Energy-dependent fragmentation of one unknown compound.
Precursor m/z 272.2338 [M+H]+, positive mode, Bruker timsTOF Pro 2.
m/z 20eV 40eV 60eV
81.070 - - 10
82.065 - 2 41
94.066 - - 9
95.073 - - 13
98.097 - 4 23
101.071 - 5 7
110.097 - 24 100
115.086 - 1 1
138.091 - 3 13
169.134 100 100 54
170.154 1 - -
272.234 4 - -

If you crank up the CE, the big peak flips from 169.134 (C9H17N2O+) to 110.097 (C7H12N+).
FRAGMENTS	169.134 C9H17N2O+; 138.091 C8H12NO+; 110.097 C7H12N+; 98.097 C6H12N+; 95.073 C6H9N+; 82.065 C5H8N+; 81.070 C6H9+
FORMULA	C14H29N3O2
SMILES	CCC(O)CN(C)CC1CCN(CC(=O)NC)CC1
